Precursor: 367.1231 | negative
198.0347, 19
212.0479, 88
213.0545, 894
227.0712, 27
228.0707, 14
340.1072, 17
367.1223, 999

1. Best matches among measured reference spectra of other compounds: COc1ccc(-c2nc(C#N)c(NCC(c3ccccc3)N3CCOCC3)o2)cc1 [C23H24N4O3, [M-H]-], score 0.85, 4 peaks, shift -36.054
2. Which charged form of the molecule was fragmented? [M-H]-
3. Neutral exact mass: 368.1307
4. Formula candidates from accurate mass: C19H20N4O2S (-0.9 ppm), C13H23Cl2FN6O (+2.5 ppm), C14H20F4N4OS (+2.7 ppm), C14H24O11 (-4.0 ppm), C11H24F3N2O6P (-5.5 ppm); 102 CHNOPSFCl formulas within 10 ppm
5. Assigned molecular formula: C19H20N4O2S
6. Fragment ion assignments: 213.0545 C11H7N3O2-; 212.0479 C11H6N3O2-
7. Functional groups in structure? methoxy, tertiary amine, nitrile, benzene ring, thiophene
8. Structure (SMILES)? COc1ccc(-c2nc(C#N)c(NCC(c3cccs3)N(C)C)o2)cc1
9. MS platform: Bruker timsTOF Pro 2
10. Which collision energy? 20 eV
11. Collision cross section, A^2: 197.5
